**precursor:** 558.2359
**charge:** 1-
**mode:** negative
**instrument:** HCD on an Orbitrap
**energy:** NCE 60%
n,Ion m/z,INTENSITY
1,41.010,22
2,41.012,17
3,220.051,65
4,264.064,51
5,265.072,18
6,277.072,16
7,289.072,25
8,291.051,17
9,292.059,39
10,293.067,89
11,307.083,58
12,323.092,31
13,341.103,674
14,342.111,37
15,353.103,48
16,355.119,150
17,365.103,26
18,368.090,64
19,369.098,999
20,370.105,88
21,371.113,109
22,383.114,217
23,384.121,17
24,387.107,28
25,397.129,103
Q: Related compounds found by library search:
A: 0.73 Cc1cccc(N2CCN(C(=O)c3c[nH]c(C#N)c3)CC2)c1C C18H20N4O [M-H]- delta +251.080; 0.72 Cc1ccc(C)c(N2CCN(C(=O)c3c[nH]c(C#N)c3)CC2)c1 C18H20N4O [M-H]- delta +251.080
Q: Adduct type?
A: [M+HCOO]-
Q: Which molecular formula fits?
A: C29H31N5O4
Q: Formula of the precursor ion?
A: C30H32N5O6-
Q: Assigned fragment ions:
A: 397.129 C23H17N4O3-; 383.114 C22H15N4O3-; 371.113 C21H15N4O3-; 369.098 C21H13N4O3-; 307.083 C16H11N4O3-
Q: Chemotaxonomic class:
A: Benzenoids > Benzene and substituted derivatives > Anilides
Q: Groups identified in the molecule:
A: amide, methoxy, tertiary amine, aniline nitrogen, benzene ring, morpholine, pyrimidine
Q: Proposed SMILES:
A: COc1cc2c(Nc3ccc(NC(=O)c4ccccc4)cc3)ncnc2cc1OCCCN1CCOCC1
